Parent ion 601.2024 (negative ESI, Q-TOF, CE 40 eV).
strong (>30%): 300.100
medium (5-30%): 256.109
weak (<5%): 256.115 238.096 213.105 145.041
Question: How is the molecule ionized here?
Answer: [2M-H]-
Question: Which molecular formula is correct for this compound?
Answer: C15H15N3O4
Question: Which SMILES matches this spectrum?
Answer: O=C(O)C1CCCCN1C(=O)c1n[nH]c(=O)c2ccccc12
Question: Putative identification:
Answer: (2R)-1-(4-oxo-3,4-dihydrophthalazine-1-carbonyl)piperidine-2-carboxylic acid
